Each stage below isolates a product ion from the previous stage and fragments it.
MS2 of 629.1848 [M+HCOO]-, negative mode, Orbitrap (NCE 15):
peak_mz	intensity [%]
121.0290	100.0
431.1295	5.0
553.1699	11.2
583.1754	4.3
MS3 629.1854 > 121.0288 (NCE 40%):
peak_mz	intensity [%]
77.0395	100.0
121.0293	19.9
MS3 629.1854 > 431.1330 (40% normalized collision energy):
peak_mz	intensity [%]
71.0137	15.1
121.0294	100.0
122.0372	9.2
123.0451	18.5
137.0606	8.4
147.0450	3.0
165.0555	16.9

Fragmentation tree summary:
C31H33O14- -(C24H28O12)-> C7H5O2-
C31H33O14- -(C9H10O5)-> C22H23O9-
Q: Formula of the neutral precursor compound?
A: C30H32O12
Q: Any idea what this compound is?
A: Benzoylpaeoniflorin
Q: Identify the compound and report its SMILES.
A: CC12CC3(O)OC(O1)C1(COC(=O)c4ccccc4)C3CC21OC1OC(COC(=O)c2ccccc2)C(O)C(O)C1O
